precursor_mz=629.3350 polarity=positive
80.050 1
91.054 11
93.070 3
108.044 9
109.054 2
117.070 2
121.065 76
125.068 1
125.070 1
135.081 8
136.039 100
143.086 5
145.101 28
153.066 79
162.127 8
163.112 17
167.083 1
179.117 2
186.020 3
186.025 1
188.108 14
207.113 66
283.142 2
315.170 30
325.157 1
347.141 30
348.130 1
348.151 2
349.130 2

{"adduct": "[2M+H]+", "formula": "C18H22N2O3", "fragments": "315.170 C18H23N2O3+; 207.113 C11H15N2O2+; 188.108 C12H14NO+; 163.112 C11H15O+; 153.066 C7H9N2O2+; 145.101 C11H13+; 136.039 C7H6NO2+; 91.054 C7H7+", "smiles": "COc1ccccc1C(C)(C)CNC(=O)c1ccn(C)c(=O)c1", "instrument": "Bruker timsTOF Pro 2", "collision_energy": "60 eV", "ccs": "251.6"}
